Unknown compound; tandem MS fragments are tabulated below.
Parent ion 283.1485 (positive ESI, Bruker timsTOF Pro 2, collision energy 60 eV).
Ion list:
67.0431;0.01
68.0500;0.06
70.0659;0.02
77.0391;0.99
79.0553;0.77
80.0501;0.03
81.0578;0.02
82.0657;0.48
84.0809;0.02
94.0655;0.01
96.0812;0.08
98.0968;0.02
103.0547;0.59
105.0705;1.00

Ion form [M+H]+; neutral M computed as 283.1485 - 1.0073 = 282.1412.
Formula: C14H22N2O2S, +3.6 ppm, RDBE 5 (one of 23 candidates at 10 ppm).
Can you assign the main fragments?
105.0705 C8H9+, loss of C6H14N2O2S
103.0547 C8H7+, loss of C6H16N2O2S
82.0657 C5H8N+, loss of C9H15NO2S
79.0553 C6H7+, loss of C8H16N2O2S
77.0391 C6H5+, loss of C8H18N2O2S; phenyl
Here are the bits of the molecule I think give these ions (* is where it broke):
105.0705 *c1cc(C)ccc1C
103.0547 *c1cc(C)ccc1C
82.0657 *CC1CCN(*)C1
It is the C14H22N2O2S compound drawn as CNCC1CCN(S(=O)(=O)c2cc(C)ccc2C)C1.
